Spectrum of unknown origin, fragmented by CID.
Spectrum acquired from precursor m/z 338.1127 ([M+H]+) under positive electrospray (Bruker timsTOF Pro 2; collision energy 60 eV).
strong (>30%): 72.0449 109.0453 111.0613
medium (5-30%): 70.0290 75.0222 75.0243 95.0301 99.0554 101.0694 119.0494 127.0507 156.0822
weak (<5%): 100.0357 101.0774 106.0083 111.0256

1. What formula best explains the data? C13H15F4N3O3
2. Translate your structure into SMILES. C(NC(=O)CNC(=O)NCCOc1ccc(F)cc1)C(F)(F)F
3. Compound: 2-({[2-(4-fluorophenoxy)ethyl]carbamoyl}amino)-N-(2,2,2-trifluoroethyl)acetamide
